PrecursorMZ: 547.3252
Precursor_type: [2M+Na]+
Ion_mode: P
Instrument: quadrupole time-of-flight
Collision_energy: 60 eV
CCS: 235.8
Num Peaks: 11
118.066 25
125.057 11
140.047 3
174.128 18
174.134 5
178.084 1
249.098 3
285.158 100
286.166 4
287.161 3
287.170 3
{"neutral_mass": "262.1681", "precursor_ion": "C30H44N4NaO4+", "fragments": "285.158 C15H22N2NaO2+, 140.047 C8H7NNa+, 118.066 C8H8N+", "formula": "C15H22N2O2", "rdbe": "6", "groups": "amide, benzene ring", "smiles": "C(=O)(CN(C)C(=O)C(C)(C)C)Nc1ccc(C)cc1"}
